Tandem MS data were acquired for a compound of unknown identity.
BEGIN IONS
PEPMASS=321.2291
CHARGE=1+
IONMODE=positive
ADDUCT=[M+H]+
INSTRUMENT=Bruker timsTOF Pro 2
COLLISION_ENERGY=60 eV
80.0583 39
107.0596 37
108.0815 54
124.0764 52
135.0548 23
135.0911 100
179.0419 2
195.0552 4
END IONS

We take [M+H]+, so the intact neutral weighs 321.2291 - 1.0073 = 320.2218 Da.
12 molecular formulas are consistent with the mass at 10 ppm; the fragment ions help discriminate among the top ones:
C10H28N10S -0.3 ppm, 34%
C14H29FN4O3 -1.7 ppm, 34%
C17H28N4O2 +1.9 ppm, 86%
C10H25FN10O +6.7 ppm, 34%
Fragments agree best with C17H28N4O2, which has 6 rings plus double bonds and a +1.9 ppm error.
Formulas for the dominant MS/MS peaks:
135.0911 C8H11N2+, loss of C9H18N2O2
135.0548 C7H7N2O+, loss of C10H22N2O
124.0764 C7H10NO+, loss of C10H19N3O
108.0815 C7H10N+, loss of C10H19N3O2
107.0596 C6H7N2+, loss of C11H22N2O2
Parts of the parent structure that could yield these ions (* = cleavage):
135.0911 *Cc1cnn2c1CCCC2
124.0764 *CC(=O)N1CCC(*)C1C
The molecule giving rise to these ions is CC1C(N(C)CCO)CCN1C(=O)Cc1cnn2c1CCCC2 (C17H28N4O2).
